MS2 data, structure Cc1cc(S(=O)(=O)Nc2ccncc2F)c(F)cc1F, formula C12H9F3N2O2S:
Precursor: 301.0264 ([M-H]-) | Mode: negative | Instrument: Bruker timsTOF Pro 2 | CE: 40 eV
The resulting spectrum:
above 30% of base peak: [110.029,111.037,216.051,217.058]
5-30%: [122.041,143.032,197.051,281.021,301.027]
below 5%: [65.015,89.014,177.046,196.044,202.033,237.065,261.013]
